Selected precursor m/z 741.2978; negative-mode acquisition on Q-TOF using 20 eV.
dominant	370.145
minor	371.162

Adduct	[2M-H]-
Neutral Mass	371.1533
Formula	C21H22FNO4
